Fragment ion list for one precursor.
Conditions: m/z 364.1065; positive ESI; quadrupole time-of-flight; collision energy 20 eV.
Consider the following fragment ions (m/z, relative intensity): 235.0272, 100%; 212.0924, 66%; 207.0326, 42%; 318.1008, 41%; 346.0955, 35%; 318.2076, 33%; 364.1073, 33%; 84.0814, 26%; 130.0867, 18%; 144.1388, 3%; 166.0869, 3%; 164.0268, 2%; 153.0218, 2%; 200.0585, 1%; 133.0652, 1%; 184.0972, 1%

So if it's [M+H]+, the molecule itself is 364.1065 - 1.0073 = 363.0992 Da.
At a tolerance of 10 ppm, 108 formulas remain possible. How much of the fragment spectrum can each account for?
C17H18ClN3O4 +1.8 ppm, 91%
C16H18N3O5P +2.2 ppm, 91%
C14H20F2N3O2PS +2.8 ppm, 91%
C15H14FN5O5 +3.7 ppm, 90%
Tied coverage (C17H18ClN3O4 / C16H18N3O5P). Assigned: C17H18ClN3O4 | +1.8 ppm | RDBE 10
With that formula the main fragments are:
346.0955 C17H17ClN3O3+, loss of water (H2O)
318.1008 C16H17ClN3O2+, loss of formic acid (or H2O + CO) (CH2O2)
235.0272 C11H8ClN2O2+, loss of C6H11NO2
207.0326 C10H8ClN2O+, loss of C7H11NO3
130.0867 C6H12NO2+, loss of C11H7ClN2O2
84.0814 C5H10N+, loss of C12H9ClN2O4; tetrahydropyridinium (piperidine type)
For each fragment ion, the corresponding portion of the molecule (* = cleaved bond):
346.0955 *C(=O)C1CCCCN1C(=O)CCc1nc(-c2ccc(Cl)cc2)no1
318.1008 *C1CCCCN1C(=O)CCc1nc(-c2ccc(Cl)cc2)no1
235.0272 *C(=O)CCc1nc(-c2ccc(Cl)cc2)no1
207.0326 *CCc1nc(-c2ccc(Cl)cc2)no1
Formula C17H18ClN3O4 - structure O=C(O)C1CCCCN1C(=O)CCc1nc(-c2ccc(Cl)cc2)no1.
Isomers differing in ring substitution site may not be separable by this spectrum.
